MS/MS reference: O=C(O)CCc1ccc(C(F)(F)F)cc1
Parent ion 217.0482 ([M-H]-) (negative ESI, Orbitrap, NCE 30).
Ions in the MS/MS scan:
217.0474 12 C10H8F3O2-
189.0162 5
173.0576 24 C9H8F3-
153.0515 36 C9H7F2-
145.0265 100 C7H4F3-
133.0454 3 C9H6F-
117.0340 2
